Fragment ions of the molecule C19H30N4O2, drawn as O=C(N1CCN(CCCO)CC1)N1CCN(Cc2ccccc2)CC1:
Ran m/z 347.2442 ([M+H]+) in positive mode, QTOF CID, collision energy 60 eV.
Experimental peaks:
s (30-100%): m/z 91.0544
m (5-30%): m/z 127.0867 112.0633
w (0-5%): m/z 142.1107 125.0720 99.0916 99.0556 97.0759 84.0683 83.0604 70.0650 70.0289 65.0388
Ion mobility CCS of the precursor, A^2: 194.6
